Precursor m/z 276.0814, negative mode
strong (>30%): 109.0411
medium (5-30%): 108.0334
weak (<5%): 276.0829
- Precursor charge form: [M-H]-
- Candidate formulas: C13H15N3O2S (+0.6 ppm), C21H11N (-1.7 ppm), C8H15F4N3OS (+5.3 ppm); 31 CHNOPSFCl formulas within 10 ppm
- Assigned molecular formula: C13H15N3O2S
- Fragment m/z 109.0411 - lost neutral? C8H9NOS
- functional_groups: amide; pyridine; thiazole
- Output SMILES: CC(C)c1nc(CC(=O)Nc2cnccc2O)cs1
- Instrument: Bruker timsTOF Pro 2
- Which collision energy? stepped 20/40/60 eV
- CCS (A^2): 169.7
